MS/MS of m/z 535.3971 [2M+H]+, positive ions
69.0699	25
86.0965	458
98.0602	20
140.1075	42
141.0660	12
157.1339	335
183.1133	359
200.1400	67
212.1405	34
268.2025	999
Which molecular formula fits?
C14H25N3O2
Which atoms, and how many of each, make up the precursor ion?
C28H51N6O4+
MS2 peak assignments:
268.2025 C14H26N3O2+; 212.1405 C10H18N3O2+; 200.1400 C9H18N3O2+; 183.1133 C9H15N2O2+; 157.1339 C8H17N2O+; 140.1075 C8H14NO+; 86.0965 C5H12N+
What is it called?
3-(2,2-dimethylcyclopropyl)-1-[(5-oxo-1-propylpyrrolidin-3-yl)methyl]urea
Structure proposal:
CCCN1CC(CNC(=O)NC2CC2(C)C)CC1=O
Which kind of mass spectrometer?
Bruker timsTOF Pro 2
Collision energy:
stepped 20/40/60 eV
Collision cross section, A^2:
233.9
